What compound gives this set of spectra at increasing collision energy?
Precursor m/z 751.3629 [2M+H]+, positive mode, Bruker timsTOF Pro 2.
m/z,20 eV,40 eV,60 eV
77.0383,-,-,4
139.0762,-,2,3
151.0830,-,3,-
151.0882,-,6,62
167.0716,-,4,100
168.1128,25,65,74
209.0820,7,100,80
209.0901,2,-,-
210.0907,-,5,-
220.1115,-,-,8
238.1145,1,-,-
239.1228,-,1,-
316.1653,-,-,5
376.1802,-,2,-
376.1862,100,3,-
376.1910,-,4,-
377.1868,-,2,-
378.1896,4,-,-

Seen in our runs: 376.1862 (C19H26N3O5+) tops the low-energy scan, 167.0716 (C9H11O3+) tops the high-energy scan.
MS2 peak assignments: 376.1862 C19H26N3O5+; 168.1128 C8H14N3O+; 167.0716 C9H11O3+; 151.0882 C8H11N2O+. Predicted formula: C19H25N3O5. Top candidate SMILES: COc1ccc(C(CC(=O)O)NC(=O)c2cc(C(C)(C)C)n[nH]2)cc1OC. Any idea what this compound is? 3-[(3-tert-butyl-1H-pyrazol-5-yl)formamido]-3-(3,4-dimethoxyphenyl)propanoic acid.
